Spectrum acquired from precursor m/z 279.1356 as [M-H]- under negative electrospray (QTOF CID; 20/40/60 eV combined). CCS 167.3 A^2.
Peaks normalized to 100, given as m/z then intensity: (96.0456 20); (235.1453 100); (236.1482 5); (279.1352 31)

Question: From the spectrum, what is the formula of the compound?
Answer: C14H20N2O4
Question: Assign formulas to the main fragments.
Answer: 235.1453 C13H19N2O2-, 96.0456 C5H6NO-
Question: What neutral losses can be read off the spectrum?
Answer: CO2 (carbon dioxide) to 235.1453
Question: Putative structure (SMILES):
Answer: O=C(c1c(C)noc1C)N1C(C)CCC(C(=O)O)C1C
